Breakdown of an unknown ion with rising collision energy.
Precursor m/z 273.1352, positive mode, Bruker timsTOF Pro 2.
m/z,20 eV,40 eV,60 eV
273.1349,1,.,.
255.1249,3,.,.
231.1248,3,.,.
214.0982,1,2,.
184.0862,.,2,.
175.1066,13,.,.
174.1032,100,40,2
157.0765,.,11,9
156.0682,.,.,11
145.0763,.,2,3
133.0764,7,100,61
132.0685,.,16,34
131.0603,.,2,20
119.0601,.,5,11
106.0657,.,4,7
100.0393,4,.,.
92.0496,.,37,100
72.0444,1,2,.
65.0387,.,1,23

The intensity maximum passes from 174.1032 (C10H12N3+) at low energy to 92.0496 (C6H6N+) at high energy.
{"adduct": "[M+H]+", "fragments": "174.1032 C10H12N3+; 157.0765 C10H9N2+; 156.0682 C10H8N2+; 133.0764 C8H9N2+; 132.0685 C8H8N2+; 131.0603 C8H7N2+; 119.0601 C7H7N2+; 92.0496 C6H6N+", "formula": "C14H16N4O2", "smiles": "CC(=O)NCC(=O)Nc1ccccc1-n1nccc1C"}
